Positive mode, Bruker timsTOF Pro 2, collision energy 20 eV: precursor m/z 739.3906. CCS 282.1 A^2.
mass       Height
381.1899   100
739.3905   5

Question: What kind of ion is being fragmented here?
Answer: [2M+Na]+
Question: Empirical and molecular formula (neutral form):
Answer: C19H26N4O3
Question: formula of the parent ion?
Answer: C38H52N8NaO6+
Question: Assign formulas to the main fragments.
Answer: 381.1899 C19H26N4NaO3+
